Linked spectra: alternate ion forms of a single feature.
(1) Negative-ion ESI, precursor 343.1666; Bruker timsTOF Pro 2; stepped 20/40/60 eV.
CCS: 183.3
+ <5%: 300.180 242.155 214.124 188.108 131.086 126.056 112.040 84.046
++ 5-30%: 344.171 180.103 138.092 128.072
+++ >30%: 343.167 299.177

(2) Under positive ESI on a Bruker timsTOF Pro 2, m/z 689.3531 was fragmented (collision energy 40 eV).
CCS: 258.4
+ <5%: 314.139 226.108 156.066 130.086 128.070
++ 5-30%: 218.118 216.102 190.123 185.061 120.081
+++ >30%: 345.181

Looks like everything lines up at 344.1739 from 343.1666 as [M-H]-, 344.1729 from 689.3531 as [2M+H]+ neutral.
formula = C19H24N2O4
fragments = from the [M-H]- precursor, 299.177 C18H23N2O2-, 180.103 C10H14NO2-, 138.092 C8H12NO-, 128.072 C6H10NO2-, 112.040 C5H6NO2-
smiles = C(=O)(O)C1CCCN(C(=O)C2CCC(=O)N(C)C2c2ccccc2)C1
